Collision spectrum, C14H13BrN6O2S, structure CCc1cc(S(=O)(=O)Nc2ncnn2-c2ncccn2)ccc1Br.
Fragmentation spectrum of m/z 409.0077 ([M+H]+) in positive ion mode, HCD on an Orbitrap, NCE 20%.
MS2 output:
```text
#1 246.9422 100 <C8H8BrO2S+>
#2 409.0074 59 <C14H14BrN6O2S+>
#3 210.9865 42
#4 200.9908 31
#5 162.0647 5 <C6H6N6+>
```
